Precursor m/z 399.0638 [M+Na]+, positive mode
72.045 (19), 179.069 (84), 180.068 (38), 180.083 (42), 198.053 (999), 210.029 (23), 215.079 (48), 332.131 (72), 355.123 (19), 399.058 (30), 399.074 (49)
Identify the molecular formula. C19H18Cl2N2O2. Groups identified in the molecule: amide, benzene ring, pyridine, aryl chloride. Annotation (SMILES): O=C(NC1CCc2c1ccc(Cl)c2Cl)c1cc2c([nH]c1=O)CCCC2. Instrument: Bruker timsTOF Pro 2. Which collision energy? 40 eV. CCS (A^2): 202.1.
